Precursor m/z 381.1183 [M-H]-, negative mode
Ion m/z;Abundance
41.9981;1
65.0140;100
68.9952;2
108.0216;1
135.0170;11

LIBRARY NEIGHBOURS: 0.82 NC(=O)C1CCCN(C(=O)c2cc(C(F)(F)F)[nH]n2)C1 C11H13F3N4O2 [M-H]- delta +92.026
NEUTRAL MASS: 382.1253
CANDIDATE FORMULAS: C17H17F3N4O3 (+0.8 ppm), C19H21ClF2N2O2 (-1.0 ppm), C13H25F3O7S (-4.5 ppm); 68 CHNOPSFCl formulas within 5 ppm
FORMULA: C17H17F3N4O3
FRAGMENTS: 135.0170 C4H2F3N2-; 65.0140 C3HN2-
SMILES: Cc1c(NC(=O)c2cc(C(F)(F)F)[nH]n2)cccc1C(=O)N1CCOCC1
INSTRUMENT: Orbitrap ID-X
COLLISION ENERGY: NCE 60
